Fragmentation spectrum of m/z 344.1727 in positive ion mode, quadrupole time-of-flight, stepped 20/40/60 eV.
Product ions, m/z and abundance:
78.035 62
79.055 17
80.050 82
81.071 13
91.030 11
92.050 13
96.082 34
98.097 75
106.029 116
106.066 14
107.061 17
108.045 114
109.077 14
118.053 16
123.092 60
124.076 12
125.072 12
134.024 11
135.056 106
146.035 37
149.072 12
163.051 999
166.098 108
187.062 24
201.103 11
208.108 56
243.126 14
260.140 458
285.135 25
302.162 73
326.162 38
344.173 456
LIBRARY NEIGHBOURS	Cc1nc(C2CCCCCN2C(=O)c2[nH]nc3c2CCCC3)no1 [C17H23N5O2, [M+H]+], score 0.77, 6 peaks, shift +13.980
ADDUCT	[M+H]+
FORMULA	C17H21N5O3
SMILES	C1CCCCN(C(=O)c2ccc(C(=O)NC)nc2)C1c1noc(C)n1
